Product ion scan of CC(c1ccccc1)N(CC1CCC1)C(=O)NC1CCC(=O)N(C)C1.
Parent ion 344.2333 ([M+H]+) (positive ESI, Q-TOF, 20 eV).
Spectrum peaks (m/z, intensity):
peak_mz,RelativeIntensity
105.0703,100.0
129.1030,87.9
344.2348,40.4
240.1716,32.4
112.0766,6.4
209.1294,4.8
CCS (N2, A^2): 184.3
